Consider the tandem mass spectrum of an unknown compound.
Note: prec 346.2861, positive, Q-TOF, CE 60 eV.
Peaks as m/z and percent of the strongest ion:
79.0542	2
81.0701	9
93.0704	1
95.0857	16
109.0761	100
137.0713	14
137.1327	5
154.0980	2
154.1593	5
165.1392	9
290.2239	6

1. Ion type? [M+H]+
2. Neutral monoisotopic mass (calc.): 345.2780
3. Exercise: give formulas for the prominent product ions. 165.1392 C10H17N2+, 137.0713 C7H9N2O+, 109.0761 C6H9N2+, 95.0857 C7H11+, 81.0701 C6H9+
4. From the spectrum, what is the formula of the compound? C21H35N3O
5. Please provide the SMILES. Cc1nn(CC(C)C)c(C)c1CC(=O)N1CC2(C)CC1CC(C)(C)C2
